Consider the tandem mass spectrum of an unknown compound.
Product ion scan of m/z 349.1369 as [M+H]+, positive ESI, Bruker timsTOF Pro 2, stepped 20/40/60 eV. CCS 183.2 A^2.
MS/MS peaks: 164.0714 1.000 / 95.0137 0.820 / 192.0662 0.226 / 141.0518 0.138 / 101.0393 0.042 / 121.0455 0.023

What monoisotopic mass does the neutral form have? 348.1285. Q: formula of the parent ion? C18H19F2N2O3+. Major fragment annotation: 192.0662 C10H10NO3+; 141.0518 C8H7F2+. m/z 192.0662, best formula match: C10H10NO3+. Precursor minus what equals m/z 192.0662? C8H9F2N. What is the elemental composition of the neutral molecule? C18H18F2N2O3. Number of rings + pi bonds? 10. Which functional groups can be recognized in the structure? amide; benzene ring; pyrrolidine; furan; aryl fluoride. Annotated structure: CC(NC(=O)C1CCCN1C(=O)c1ccco1)c1ccc(F)c(F)c1.
